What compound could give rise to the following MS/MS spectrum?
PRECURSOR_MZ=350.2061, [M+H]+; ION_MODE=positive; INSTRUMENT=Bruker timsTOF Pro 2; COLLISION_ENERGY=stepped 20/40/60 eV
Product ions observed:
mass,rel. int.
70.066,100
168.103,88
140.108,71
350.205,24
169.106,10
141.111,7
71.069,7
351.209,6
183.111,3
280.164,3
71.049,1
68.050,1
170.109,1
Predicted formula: C16H26F3N3O2
Best-matching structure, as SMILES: CCCC(=O)N1CCCC1C(=O)N1CCCN(CC(F)(F)F)CC1
